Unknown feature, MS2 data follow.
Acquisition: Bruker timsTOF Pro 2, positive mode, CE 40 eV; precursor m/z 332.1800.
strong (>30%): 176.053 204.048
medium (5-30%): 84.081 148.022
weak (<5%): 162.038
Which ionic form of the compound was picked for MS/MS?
[M+H]+
Suggest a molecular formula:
C18H25N3OS
SMILES:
CN(C)C1CCN(C(=O)CCCc2nc3ccccc3s2)CC1
